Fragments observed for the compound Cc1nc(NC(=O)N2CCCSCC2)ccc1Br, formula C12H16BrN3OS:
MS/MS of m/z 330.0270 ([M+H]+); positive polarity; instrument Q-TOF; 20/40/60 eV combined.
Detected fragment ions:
91.042/0.12 = C6H5N+; 118.069/0.64 = C5H12NS+; 142.948/0.11; 169.961/0.31 = C6H5BrN+; 212.966/1.00 = C7H6BrN2O+
CCS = 166.0
